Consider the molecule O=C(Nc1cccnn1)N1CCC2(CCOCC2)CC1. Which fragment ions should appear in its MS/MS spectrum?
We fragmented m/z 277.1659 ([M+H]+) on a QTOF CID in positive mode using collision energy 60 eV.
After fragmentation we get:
intense (above 30% of base peak): 77.0396 [C6H5+],79.0550 [C6H7+],81.0709 [C6H9+],91.0551 [C7H7+],93.0709 [C7H9+],95.0864 [C7H11+],110.0970 [C7H12N+],122.0356 [C5H4N3O+]
moderate (5-30%): 79.0300 [C4H3N2+],82.0660 [C5H8N+],94.0664 [C6H8N+],96.0819 [C6H10N+],105.0706 [C8H9+],109.1019 [C8H13+],122.0975 [C8H12N+],140.1078 [C8H14NO+]
CCS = 168.7
